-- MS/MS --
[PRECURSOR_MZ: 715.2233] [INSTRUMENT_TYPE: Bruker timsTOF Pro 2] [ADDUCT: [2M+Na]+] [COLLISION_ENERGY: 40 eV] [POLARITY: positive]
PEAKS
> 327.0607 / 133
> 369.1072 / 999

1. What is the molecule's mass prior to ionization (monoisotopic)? 346.1174
2. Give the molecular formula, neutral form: C12H21F3N2O4S
